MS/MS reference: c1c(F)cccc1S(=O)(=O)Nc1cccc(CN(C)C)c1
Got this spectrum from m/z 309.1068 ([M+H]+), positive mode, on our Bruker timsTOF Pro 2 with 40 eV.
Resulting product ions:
78.0464	999	C6H6+
183.0611	653
173.0766	596
153.0704	475
180.0812	418
185.0644	383
200.0871	366
105.0575	328	C7H7N+
264.0493	326	C13H11FNO2S+
199.0799	307
198.0720	224
104.0498	184	C7H6N+
CCS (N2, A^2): 171.0
